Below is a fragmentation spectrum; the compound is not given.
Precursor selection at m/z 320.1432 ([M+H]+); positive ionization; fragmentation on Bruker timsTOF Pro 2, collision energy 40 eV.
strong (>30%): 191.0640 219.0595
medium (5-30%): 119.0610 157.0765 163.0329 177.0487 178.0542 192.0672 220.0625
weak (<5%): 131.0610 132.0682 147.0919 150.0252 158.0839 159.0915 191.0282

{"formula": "C16H21N3O2S", "name": "2-[(1-ethyl-1H-1,3-benzodiazol-2-yl)sulfanyl]-N-[(oxolan-2-yl)methyl]acetamide", "smiles": "CCn1c(SCC(=O)NCC2CCCO2)nc2ccccc21"}
